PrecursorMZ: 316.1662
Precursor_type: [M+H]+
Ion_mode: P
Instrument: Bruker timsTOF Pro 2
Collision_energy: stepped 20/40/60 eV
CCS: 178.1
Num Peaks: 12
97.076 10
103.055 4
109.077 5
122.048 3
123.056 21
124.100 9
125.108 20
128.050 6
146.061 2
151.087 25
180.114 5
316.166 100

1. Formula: C17H21N3O3
2. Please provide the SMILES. n1(CC)nc(C)c(C(=O)NCC(C(=O)O)c2ccccc2)c1C
3. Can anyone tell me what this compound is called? 3-[(1-ethyl-3,5-dimethyl-1H-pyrazol-4-yl)formamido]-2-phenylpropanoic acid
